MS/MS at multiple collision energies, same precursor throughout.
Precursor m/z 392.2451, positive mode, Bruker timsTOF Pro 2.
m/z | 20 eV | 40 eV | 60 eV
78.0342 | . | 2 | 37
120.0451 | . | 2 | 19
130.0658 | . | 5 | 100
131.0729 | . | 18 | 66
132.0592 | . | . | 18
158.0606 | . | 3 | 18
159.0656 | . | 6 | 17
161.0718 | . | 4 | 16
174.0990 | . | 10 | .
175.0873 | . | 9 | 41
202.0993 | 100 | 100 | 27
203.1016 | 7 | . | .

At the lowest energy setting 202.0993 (C11H12N3O+) is the base peak; at the highest, 130.0658 (C9H8N+) is.
{"adduct": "[M+H]+", "fragments": "202.0993 C11H12N3O+, 175.0873 C10H11N2O+, 161.0718 C9H9N2O+, 131.0729 C9H9N+, 130.0658 C9H8N+, 78.0342 C5H4N+", "formula": "C23H29N5O", "smiles": "Cc1cccc(N2CCN(Cc3c(C)nn(C)c3Oc3cccnc3)CC2)c1C"}
